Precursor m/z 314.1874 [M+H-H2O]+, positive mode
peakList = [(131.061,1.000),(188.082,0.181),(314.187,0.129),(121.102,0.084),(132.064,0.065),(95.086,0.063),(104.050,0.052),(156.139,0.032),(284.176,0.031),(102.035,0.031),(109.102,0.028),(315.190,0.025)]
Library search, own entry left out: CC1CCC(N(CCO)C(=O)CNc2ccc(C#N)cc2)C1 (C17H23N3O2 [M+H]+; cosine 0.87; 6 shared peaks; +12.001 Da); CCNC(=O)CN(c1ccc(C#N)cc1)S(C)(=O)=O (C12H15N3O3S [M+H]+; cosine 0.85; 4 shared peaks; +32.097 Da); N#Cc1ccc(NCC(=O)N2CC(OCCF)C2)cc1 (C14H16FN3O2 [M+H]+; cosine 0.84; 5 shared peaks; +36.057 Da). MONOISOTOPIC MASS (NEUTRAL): 331.1896. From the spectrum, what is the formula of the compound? C18H25N3O3. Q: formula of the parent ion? C18H24N3O2+. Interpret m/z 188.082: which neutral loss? C8H14O. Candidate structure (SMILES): CC(C)(CNC(=O)CNc1ccc(C#N)cc1)C1(O)CCOCC1. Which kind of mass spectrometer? Bruker timsTOF Pro 2. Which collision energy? stepped 20/40/60 eV. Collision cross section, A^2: 186.8.
